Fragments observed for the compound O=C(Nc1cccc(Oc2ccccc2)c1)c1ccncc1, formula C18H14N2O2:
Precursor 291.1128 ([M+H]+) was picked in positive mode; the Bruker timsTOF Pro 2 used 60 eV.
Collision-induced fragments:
78.0340/22
79.0418/100
96.0446/17
115.0545/7
156.0814/6
169.0764/13
